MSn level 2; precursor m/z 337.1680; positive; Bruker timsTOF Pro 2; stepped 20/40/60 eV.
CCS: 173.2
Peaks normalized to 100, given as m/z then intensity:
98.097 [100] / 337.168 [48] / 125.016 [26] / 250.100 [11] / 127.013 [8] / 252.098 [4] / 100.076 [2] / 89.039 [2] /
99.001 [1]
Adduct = [M+H]+
Formula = C18H25ClN2O2
Smiles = O=C(Cc1ccc(Cl)cc1)N1CCC(CN2CCOCC2)CC1
